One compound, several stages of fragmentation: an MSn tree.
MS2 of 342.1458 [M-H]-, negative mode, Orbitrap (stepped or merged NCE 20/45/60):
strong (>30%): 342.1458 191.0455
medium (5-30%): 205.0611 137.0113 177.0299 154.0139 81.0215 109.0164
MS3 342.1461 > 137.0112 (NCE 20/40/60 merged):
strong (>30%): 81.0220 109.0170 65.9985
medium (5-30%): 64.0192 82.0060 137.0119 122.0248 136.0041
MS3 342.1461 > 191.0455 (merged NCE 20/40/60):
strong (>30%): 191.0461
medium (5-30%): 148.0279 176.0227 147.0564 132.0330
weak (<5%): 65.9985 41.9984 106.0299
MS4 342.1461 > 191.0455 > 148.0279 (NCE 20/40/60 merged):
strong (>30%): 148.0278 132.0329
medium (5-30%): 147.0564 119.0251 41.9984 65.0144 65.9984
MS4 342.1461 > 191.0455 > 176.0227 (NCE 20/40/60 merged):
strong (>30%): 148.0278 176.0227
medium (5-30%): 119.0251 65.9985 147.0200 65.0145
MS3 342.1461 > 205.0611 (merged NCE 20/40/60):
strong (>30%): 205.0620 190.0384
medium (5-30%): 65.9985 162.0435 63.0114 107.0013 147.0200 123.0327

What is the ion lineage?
C18H20N3O4- -(C12H17N2O)-> C6H3NO3-
C18H20N3O4- -(C9H13NO)-> C9H7N2O3- -(C2H3O)-> C7H4N2O2-
C18H20N3O4- -(C9H13NO)-> C9H7N2O3- -(CH3)-> C8H4N2O3-
C18H20N3O4- -(C8H11NO)-> C10H9N2O3-
FORMULA: C18H21N3O4
SMILES: c1cc(OC)cc(N2CCN(C(=O)c3c[nH]c(=O)cc3OC)CC2)c1
NAME: 4-methoxy-5-[4-(3-methoxyphenyl)piperazine-1-carbonyl]-1,2-dihydropyridin-2-one
